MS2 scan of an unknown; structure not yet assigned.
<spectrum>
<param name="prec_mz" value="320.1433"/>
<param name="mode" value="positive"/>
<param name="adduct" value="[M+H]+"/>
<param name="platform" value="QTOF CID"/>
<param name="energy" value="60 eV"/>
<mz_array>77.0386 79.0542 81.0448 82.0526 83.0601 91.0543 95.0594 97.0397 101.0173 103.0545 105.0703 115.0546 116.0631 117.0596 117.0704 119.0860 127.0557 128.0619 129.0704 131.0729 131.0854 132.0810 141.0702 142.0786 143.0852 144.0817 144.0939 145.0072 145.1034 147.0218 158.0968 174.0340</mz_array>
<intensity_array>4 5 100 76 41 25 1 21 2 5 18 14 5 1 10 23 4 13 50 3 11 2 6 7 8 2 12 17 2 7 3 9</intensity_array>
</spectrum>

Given [M+H]+, one obtains M = 320.1433 - 1.0073 = 319.1360 Da.
Formula: C16H21N3O2S, +1.8 ppm, RDBE 8 (one of 41 candidates at 10 ppm).
Going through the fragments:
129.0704 C10H9+, loss of C6H13N3O2S
91.0543 C7H7+, loss of C9H15N3O2S; benzyl/tropylium
83.0601 C4H7N2+, loss of C12H15NO2S
82.0526 C4H6N2+, loss of C12H16NO2S
81.0448 C4H5N2+, loss of C12H17NO2S
Which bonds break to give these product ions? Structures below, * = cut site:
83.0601 *c1ccnn1C
82.0526 *c1ccnn1C
81.0448 *c1ccnn1C
It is 5-{[3-(2,4-dimethylphenyl)pyrrolidin-1-yl]sulfonyl}-1-methyl-1H-pyrazole, C16H21N3O2S; SMILES string Cc1ccc(C2CCN(S(=O)(=O)c3ccnn3C)C2)c(C)c1.
